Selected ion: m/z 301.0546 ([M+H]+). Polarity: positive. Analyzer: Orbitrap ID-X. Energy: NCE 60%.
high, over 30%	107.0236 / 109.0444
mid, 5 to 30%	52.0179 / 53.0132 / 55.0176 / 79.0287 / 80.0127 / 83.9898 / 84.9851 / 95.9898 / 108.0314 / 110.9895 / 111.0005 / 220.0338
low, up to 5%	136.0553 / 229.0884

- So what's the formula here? C14H9FN4OS
- What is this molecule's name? 3-[(4-fluorophenyl)methyl]-6-(furan-2-yl)-[1,2,4]triazolo[3,4-b][1,3,4]thiadiazole
- Enter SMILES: Fc1ccc(Cc2nnc3sc(-c4ccco4)nn23)cc1
